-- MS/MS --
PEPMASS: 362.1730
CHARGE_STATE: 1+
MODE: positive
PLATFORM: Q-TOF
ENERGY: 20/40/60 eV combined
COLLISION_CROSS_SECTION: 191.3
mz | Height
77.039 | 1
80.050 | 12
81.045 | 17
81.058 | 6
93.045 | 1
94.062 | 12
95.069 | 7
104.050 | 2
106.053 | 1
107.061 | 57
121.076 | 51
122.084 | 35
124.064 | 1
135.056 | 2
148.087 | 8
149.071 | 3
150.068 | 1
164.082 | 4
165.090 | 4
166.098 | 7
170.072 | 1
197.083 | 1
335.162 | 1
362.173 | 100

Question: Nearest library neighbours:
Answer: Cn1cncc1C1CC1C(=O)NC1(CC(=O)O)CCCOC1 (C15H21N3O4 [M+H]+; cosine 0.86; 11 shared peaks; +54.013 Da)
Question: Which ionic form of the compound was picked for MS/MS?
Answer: [M+H]+
Question: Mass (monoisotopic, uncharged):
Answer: 361.1651
Question: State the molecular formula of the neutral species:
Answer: C19H19N7O
Question: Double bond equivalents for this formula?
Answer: 14
Question: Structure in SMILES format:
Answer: Cn1cncc1C1CC1C(=O)Nc1n[nH]c2c1c(-c1ccccc1)nn2C
